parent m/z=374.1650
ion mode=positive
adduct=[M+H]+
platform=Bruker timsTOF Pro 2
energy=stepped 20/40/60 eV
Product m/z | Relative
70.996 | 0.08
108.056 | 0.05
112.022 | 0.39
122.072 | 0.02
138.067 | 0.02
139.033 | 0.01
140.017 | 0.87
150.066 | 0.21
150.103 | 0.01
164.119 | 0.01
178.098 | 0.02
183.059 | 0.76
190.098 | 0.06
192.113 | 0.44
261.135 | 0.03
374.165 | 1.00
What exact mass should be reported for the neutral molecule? 373.1572
Formula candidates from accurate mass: C18H23N5O2S (+1.3 ppm), C12H26Cl2FN7O (+4.6 ppm), C18H28FNO2S2 (+8.5 ppm), C15H24F5N3S (-9.1 ppm); 75 CHNOPSFCl formulas within 10 ppm
Give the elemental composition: C18H23N5O2S
Which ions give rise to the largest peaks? 192.113 C10H14N3O+, 183.059 C8H11N2OS+, 150.066 C7H8N3O+, 140.017 C6H6NOS+, 112.022 C5H6NS+
Canonical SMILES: N1(C(=O)c2sc(C)nc2C)CCOC(c2ccnc(N3CCCC3)n2)C1
